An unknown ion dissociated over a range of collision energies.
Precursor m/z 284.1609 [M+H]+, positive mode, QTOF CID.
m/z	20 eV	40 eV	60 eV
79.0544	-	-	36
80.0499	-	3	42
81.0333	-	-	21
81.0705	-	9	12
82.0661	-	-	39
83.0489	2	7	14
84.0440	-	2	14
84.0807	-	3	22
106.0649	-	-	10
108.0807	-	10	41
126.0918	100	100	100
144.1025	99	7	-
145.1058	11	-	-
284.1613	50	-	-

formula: C13H21N3O4
smiles: C1(C(N)=O)CC(NC(=O)N2CCCC(CC(=O)O)C2)C1
